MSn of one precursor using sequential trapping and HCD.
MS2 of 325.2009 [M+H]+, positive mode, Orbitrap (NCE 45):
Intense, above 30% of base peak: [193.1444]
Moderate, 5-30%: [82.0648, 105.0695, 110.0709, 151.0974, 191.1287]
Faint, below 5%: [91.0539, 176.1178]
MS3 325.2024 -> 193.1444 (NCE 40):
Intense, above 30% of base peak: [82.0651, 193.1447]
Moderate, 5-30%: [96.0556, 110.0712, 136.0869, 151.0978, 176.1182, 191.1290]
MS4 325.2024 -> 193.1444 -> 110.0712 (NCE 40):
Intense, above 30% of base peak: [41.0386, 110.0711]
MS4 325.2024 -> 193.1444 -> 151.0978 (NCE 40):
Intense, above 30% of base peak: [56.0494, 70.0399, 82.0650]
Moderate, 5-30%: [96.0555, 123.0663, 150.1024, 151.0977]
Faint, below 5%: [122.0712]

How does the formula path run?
C19H25N4O+ -(C9H8O)-> C10H17N4+ -(C5H9N)-> C5H8N3+
C19H25N4O+ -(C9H8O)-> C10H17N4+ -(C3H6)-> C7H11N4+
Question: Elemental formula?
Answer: C19H24N4O
Question: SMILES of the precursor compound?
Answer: O=C(CCc1ccccc1)N1CCC(c2nncn2C2CC2)CC1
